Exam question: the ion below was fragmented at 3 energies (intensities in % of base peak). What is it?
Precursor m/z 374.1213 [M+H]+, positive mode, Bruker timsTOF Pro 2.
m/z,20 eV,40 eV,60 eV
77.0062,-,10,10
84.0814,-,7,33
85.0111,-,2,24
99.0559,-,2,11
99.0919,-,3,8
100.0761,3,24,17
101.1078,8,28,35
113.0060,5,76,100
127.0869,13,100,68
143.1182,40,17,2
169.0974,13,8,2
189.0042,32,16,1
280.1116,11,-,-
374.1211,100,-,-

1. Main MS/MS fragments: 280.1116 C13H18N3O2S+, 189.0042 C7H9O2S2+, 169.0974 C8H13N2O2+, 143.1182 C7H15N2O+, 127.0869 C6H11N2O+, 101.1078 C5H13N2+, 100.0761 C5H10NO+, 99.0559 C4H7N2O+
2. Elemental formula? C15H23N3O4S2
3. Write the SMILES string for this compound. CCS(=O)(=O)c1ccc(CNC(=O)N2CCCN(C(C)=O)CC2)s1
4. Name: 4-acetyl-N-{[5-(ethanesulfonyl)thiophen-2-yl]methyl}-1,4-diazepane-1-carboxamide
